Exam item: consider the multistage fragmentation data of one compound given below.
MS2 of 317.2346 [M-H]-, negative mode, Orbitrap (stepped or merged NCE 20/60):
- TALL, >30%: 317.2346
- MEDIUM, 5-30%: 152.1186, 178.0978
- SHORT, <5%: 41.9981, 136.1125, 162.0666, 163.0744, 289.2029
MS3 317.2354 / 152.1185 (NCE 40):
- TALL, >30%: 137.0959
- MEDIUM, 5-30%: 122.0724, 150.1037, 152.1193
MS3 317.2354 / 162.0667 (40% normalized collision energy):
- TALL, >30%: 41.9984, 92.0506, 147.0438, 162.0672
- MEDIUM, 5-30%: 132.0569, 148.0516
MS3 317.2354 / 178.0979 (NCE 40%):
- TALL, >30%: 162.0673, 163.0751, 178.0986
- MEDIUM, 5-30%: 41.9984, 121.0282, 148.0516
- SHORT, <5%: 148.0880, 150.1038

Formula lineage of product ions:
C18H29N4O-, minus C10H15NO gives C8H14N3-
C18H29N4O-, minus C10H21N gives C8H8N3O-
C18H29N4O-, minus C9H17N gives C9H12N3O-
1. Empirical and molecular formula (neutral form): C18H30N4O
2. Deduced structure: c1c(C(C)(C)C)nn(C)c1NC(=O)N1CCC(C)C2(CCC2)C1
